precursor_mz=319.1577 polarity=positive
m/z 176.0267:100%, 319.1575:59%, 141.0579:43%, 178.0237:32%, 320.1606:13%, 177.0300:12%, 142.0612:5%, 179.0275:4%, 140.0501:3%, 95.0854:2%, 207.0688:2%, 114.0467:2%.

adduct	[M+H]+
formula	C18H23ClN2O
fragments	176.0267 C10H7ClN+; 141.0579 C10H7N+
smiles	CN(Cc1ccc(Cl)c2cccnc12)C1CCC(CO)CC1
instrument	Bruker timsTOF Pro 2
collision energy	20/40/60 eV combined
ccs	172.5
